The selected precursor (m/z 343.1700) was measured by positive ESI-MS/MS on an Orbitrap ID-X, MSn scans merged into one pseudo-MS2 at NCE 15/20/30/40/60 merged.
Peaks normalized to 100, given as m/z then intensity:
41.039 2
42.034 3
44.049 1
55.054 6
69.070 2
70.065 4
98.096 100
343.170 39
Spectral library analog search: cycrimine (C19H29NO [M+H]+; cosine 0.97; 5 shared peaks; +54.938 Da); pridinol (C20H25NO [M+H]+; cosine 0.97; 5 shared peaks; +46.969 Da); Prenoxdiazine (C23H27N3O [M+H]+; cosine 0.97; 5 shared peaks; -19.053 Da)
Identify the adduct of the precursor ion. [M+H]+
State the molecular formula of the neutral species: C17H22N6S
What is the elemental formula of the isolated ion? C17H23N6S+
Assigned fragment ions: 98.096 C6H12N+; 70.065 C4H8N+; 55.054 C4H7+
Output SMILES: CN(C)c1cccc(-c2nn3c(CN4CCCCC4)nnc3s2)c1
